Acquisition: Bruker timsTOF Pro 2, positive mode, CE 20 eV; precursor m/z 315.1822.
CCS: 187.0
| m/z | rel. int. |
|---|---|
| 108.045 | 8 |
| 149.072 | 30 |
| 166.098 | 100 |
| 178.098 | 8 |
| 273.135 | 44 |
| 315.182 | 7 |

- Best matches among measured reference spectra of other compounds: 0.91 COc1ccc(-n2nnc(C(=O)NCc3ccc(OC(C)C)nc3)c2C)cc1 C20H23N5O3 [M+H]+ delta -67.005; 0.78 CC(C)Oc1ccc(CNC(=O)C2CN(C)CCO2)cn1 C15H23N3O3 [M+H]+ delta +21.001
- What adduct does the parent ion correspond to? [M+H]+
- Neutral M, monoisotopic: 314.1743
- Which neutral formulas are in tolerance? C17H22N4O2 (+2.1 ppm), C17H30OS2 (+3.6 ppm), C11H27ClN4O4 (+9.0 ppm); 28 CHNOPSFCl formulas within 10 ppm
- Give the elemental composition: C17H22N4O2
- Can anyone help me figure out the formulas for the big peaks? 273.135 C14H17N4O2+, 178.098 C9H12N3O+, 166.098 C8H12N3O+, 149.072 C8H9N2O+, 108.045 C6H6NO+
- Substructures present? amide, pyridine, pyrazole
- Any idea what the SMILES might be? CC(C)Oc1ccc(CNC(=O)c2cc(C3CC3)n(C)n2)cn1
